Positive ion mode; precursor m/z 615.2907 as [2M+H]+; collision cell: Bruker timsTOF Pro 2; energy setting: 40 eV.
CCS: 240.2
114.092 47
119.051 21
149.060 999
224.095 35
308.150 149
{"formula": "C16H21NO5", "precursor_ion": "C32H43N2O10+", "groups": "carboxylic acid, amide, methoxy, benzene ring", "name": "2-{1-[3-(methoxymethyl)phenyl]-N-(oxan-4-yl)formamido}acetic acid", "smiles": "COCc1cccc(C(=O)N(CC(=O)O)C2CCOCC2)c1"}
